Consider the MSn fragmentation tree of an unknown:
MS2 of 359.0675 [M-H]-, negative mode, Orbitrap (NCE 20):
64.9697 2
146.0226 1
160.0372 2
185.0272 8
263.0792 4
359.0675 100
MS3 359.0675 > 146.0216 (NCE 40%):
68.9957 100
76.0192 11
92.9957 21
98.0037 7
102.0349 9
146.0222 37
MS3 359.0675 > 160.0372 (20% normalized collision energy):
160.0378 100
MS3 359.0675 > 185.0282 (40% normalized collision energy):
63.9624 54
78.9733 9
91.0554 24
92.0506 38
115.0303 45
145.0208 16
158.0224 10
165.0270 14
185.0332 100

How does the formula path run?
C15H14F3N2O3S- -(C9H11NO3S)-> C6H3F3N-
C15H14F3N2O3S- -(C8H9NO3S)-> C7H5F3N-
C15H14F3N2O3S- -(C7H5F3N2)-> C8H9O3S-
Anyone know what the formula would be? C15H15F3N2O3S. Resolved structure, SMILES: COCc1ccccc1S(=O)(=O)NCc1cccc(C(F)(F)F)n1.
